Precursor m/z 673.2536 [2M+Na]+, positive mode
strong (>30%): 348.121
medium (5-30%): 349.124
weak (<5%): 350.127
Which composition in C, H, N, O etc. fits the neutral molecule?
C19H19NO4
Which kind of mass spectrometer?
Bruker timsTOF Pro 2
Energy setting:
20/40/60 eV combined
CCS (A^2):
248.0
